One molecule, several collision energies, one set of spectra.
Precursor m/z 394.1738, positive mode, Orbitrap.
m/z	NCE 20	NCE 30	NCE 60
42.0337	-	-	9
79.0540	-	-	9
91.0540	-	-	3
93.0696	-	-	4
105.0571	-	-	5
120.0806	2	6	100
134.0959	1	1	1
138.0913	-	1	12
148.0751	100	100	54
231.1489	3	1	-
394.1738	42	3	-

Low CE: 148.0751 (C9H10NO+) most intense. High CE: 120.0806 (C8H10N+) most intense.
1. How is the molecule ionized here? [M+H]+
2. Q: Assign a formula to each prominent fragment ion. 148.0751 C9H10NO+, 120.0806 C8H10N+
3. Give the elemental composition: C20H22F3N3O2
4. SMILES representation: CN(C)c1cccc(C(=O)N2CCC(COc3cccc(C(F)(F)F)n3)C2)c1
